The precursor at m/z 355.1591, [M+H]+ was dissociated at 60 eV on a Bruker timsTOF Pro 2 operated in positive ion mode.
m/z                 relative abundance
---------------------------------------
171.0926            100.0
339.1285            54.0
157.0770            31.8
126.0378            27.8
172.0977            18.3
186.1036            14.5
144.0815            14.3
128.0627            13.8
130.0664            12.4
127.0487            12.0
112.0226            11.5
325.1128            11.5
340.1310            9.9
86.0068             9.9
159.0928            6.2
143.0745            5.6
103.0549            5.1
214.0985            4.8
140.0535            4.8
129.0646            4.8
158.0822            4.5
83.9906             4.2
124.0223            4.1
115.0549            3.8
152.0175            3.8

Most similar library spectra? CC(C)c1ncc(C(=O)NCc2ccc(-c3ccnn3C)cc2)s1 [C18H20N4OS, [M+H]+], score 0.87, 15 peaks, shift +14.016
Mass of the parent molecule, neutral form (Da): 354.1514
Identify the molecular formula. C19H22N4OS
Parent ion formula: C19H23N4OS+
Note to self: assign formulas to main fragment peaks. 339.1285 C18H19N4OS+; 171.0926 C11H11N2+; 157.0770 C10H9N2+
Which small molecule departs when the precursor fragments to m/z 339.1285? CH4
What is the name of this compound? 2-tert-butyl-N-{[4-(1-methyl-1H-pyrazol-5-yl)phenyl]methyl}-1,3-thiazole-5-carboxamide
Enter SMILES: c1nc(C(C)(C)C)sc1C(=O)NCc1ccc(-c2ccnn2C)cc1
